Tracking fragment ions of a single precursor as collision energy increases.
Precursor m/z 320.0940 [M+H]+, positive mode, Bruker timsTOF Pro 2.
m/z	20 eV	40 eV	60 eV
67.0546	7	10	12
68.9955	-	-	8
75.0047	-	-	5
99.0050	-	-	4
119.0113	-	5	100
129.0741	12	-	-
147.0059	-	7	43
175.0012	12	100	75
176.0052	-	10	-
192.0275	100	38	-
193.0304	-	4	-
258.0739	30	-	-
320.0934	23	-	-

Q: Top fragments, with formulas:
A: 258.0739 C12H11F3NO2+, 147.0059 C6H2F3O+, 129.0741 C7H13S+, 119.0113 C5H2F3+, 67.0546 C5H7+
Q: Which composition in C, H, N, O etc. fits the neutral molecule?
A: C14H16F3NO2S
Q: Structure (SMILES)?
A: CCSC1CCC(NC(=O)c2cc(F)c(F)c(O)c2F)C1
